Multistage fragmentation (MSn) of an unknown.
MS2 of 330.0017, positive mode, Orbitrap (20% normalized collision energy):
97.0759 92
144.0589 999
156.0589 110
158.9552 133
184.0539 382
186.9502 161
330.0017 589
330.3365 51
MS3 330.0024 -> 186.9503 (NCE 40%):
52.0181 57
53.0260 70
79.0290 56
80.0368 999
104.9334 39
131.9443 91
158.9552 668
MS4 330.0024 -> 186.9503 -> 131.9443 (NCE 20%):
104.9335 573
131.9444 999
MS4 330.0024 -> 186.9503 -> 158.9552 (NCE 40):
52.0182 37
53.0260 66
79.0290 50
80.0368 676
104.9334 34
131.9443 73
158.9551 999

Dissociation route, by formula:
C10H13BrN5OS+ -(C5H9N3S)-> C5H4BrN2O+ -(C2HNO)-> C3H3BrN+
C10H13BrN5OS+ -(C5H9N3S)-> C5H4BrN2O+ -(CO)-> C4H4BrN2+
1. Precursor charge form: [M+H]+
2. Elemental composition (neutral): C10H12BrN5OS
3. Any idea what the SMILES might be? CC(C)c1nnc(NC(=O)Cn2cc(Br)cn2)s1
